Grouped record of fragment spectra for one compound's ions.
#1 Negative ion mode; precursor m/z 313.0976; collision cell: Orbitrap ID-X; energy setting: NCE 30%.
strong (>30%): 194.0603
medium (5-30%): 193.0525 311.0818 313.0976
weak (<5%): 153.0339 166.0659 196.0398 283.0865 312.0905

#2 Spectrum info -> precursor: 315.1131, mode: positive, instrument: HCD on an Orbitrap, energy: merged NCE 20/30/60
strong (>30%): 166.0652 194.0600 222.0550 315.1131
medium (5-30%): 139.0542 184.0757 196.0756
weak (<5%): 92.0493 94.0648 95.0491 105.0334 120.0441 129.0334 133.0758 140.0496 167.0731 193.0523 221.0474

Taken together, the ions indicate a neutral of 314.1049 from 313.0976 as [M-H]-, 314.1058 from 315.1131 as [M+H]+.
Q: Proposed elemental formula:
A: C20H14N2O2
Q: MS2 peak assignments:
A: from the [M+H]+ precursor, 222.0550 C14H8NO2+; 221.0474 C14H7NO2+; 196.0756 C13H10NO+; 194.0600 C13H8NO+; 166.0652 C12H8N+
Q: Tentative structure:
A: O=C(Nc1ccccc1)c1ccc2noc(-c3ccccc3)c2c1
